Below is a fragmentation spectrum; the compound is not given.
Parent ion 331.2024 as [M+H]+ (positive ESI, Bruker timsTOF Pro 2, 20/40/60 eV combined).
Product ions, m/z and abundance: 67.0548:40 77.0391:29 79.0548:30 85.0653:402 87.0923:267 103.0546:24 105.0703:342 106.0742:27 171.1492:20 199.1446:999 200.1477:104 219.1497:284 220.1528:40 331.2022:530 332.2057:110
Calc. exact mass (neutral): 330.1943. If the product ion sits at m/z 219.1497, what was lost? C6H8O2. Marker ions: 77.0391 = phenyl. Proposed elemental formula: C19H26N2O3. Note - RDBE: 8. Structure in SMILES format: Cc1ccc(CC(=O)N2CCN(C(=O)C3CCCCO3)CC2)cc1.
